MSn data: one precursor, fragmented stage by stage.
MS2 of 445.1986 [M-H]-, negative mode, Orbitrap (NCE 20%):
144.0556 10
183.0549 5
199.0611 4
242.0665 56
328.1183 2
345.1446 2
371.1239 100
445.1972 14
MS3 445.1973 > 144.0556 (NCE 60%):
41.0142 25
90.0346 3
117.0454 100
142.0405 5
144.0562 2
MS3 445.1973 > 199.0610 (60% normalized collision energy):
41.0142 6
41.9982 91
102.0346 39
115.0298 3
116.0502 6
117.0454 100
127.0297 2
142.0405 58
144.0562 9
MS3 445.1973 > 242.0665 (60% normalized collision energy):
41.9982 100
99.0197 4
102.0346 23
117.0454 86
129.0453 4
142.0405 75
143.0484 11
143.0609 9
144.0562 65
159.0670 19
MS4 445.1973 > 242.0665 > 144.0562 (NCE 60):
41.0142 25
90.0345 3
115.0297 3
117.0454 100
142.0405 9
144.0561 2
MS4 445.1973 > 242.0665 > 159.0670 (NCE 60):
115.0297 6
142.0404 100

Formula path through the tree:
C24H25N6O3- -(C14H18N2O2)-> C10H7N4O-
C24H25N6O3- -(C13H17NO)-> C11H8N5O2- -(C3H2N2O2)-> C8H6N3-
C24H25N6O3- -(C13H17NO)-> C11H8N5O2- -(C3HNO2)-> C8H7N4-
formula	C24H26N6O3
smiles	CC(C)(C)OC(=O)NC(Cc1c[nH]c2ccccc12)C(=O)NNc1ncnc2ccccc12
